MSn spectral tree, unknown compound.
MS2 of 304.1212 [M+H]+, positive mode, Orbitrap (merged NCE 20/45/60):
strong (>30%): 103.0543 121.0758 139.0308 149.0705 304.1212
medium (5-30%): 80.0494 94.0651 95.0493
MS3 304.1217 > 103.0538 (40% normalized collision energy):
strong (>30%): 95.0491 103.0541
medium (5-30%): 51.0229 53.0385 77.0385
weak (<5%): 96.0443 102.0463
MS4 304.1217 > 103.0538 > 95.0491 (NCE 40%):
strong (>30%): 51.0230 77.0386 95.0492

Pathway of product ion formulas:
C16H19ClN3O+ -(C8H12ClN3O)-> C8H7+
formula: C16H18ClN3O
smiles: Cn1cc(C2CC2C(=O)NCCc2ccc(Cl)cc2)cn1
